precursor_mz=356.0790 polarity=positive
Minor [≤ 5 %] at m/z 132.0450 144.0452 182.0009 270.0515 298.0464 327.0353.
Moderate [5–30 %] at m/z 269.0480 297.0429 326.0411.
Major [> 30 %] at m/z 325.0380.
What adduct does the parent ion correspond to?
[M+H]+
Monoisotopic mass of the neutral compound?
355.0724
Formulas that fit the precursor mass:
C18H14ClN3O3 (-1.8 ppm), C9H18F4N3O3PS (-7.1 ppm), C9H10ClF4N9 (+9.4 ppm); 108 CHNOPSFCl formulas within 10 ppm
Q: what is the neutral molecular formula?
C18H14ClN3O3
What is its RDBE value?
13
What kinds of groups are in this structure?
amide; benzene ring; aryl chloride
Top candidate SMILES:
CNC(=O)c1ccc(Cl)cc1NC(=O)c1cc(-c2ccccc2)no1
Annotated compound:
N-[5-chloro-2-(methylcarbamoyl)phenyl]-3-phenyl-1,2-oxazole-5-carboxamide
MS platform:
Bruker timsTOF Pro 2
Energy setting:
20 eV
Collision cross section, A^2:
269.0
